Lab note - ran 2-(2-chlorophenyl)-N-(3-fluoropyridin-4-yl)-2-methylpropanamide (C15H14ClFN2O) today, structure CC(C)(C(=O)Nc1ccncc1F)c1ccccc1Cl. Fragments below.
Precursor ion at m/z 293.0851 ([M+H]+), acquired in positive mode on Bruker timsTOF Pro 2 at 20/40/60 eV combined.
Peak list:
89.039=40; 99.000=20; 113.052=257 = C5H6FN2+; 114.036=35; 125.016=999; 153.047=350; 293.085=577 = C15H15ClFN2O+
CCS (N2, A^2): 164.6
